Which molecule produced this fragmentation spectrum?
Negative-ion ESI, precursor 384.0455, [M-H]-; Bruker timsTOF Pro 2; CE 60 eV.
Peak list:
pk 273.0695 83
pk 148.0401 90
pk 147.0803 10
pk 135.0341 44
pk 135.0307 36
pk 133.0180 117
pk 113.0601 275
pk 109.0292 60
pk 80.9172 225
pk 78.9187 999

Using [M-H]-, the arithmetic 384.0455 + 1.0073 gives 385.0528 Da for M.
Elemental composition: C16H20BrNO5, +0.8 ppm, RDBE 7.
Diagnostic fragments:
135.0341 C7H5NO2-, loss of C9H14BrO3
113.0601 C6H9O2-, loss of C10H10BrNO3
109.0292 C6H5O2-, loss of C10H14BrNO3
78.9187 Br-, loss of C16H19NO5; bromide
Fragment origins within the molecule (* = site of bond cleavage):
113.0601 *C1(C(=O)O)CC1(C)C
Solution: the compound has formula C16H20BrNO5 and SMILES COc1cc(Br)c(CNC(=O)C2(C(=O)O)CC2(C)C)cc1OC.
Without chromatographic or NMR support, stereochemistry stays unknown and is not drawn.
